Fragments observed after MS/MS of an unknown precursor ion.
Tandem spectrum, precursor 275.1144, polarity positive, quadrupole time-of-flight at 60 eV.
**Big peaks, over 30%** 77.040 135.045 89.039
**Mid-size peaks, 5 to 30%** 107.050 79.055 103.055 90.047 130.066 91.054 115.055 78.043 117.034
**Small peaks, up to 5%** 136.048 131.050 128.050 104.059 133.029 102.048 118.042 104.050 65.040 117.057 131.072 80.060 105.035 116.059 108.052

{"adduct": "[M+H]+", "neutral_mass": "274.1066", "precursor_ion": "C13H15N4O3+", "diagnostic_ions": "91.054 = benzyl/tropylium, 77.040 = phenyl", "formula": "C13H14N4O3", "smiles": "O=C(CCn1ccnn1)NCc1cccc(C(=O)O)c1"}
